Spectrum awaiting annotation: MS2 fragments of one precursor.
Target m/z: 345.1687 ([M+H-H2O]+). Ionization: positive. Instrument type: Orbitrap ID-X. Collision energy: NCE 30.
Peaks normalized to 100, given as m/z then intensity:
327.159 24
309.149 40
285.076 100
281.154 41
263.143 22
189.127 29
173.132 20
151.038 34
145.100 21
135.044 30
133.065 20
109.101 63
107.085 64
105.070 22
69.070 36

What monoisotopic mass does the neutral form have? 362.1729. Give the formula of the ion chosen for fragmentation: C20H25O5+. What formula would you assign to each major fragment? 309.149 C20H21O3+; 281.154 C19H21O2+; 109.101 C8H13+; 107.085 C8H11+; 69.070 C5H9+. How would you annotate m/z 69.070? C5H9+. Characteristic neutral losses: H4O2 (two waters) to 309.149. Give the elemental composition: C20H26O6. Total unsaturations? 8. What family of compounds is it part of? Prenol lipids. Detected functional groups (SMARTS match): lactone, ketone, alcohol. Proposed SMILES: C123COC(O)C1C(C)(C)CCC2OC(=O)C12C(=O)C(=C)C(CCC13)C2O. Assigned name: Enmein, 13-deoxy-19-hydroxy-, (19R)-.
